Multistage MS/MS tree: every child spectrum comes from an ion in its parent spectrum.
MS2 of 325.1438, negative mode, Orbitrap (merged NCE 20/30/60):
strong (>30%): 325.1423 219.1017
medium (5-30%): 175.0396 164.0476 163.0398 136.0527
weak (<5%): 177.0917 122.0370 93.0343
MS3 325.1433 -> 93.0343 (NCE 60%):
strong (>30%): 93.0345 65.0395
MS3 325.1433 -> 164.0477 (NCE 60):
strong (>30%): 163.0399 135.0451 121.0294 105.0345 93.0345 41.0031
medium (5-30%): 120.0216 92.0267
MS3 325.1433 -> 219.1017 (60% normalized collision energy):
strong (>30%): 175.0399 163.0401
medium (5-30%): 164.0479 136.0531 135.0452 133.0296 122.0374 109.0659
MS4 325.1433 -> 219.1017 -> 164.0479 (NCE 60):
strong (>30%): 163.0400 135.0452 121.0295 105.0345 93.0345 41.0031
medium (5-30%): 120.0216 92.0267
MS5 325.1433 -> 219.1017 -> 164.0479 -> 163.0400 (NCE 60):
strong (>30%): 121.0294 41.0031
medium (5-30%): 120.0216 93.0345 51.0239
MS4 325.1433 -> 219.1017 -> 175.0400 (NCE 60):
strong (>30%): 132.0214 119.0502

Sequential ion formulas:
C20H21O4- -(C14H16O3)-> C6H5O-
C20H21O4- -(C11H13O)-> C9H8O3-
C20H21O4- -(C7H6O)-> C13H15O3- -(C4H7)-> C9H8O3- -(H)-> C9H7O3-
C20H21O4- -(C7H6O)-> C13H15O3- -(C3H8)-> C10H7O3-
{"adduct": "[M-H]-", "formula": "C20H22O4", "class": "Chalcones and dihydrochalcones", "name": "1-[2,4-dihydroxy-3-(3-methylbut-2-en-1-yl)phenyl]-3-(4-hydroxyphenyl)propan-1-one", "smiles": "CC(C)=CCc1c(O)ccc(C(=O)CCc2ccc(O)cc2)c1O"}
